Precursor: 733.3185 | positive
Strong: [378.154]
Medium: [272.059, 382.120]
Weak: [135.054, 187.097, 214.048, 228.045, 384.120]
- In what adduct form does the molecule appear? [2M+Na]+
- MolecularFormula: C18H21N5O3
- Major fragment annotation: 378.154 C18H21N5NaO3+
- Best-matching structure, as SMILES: N(Cc1ccc2c(c1)OCCO2)C(=O)N1CCN(c2ncccn2)CC1
- Instrument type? Bruker timsTOF Pro 2
- CE: 60 eV
- Collision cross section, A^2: 259.8
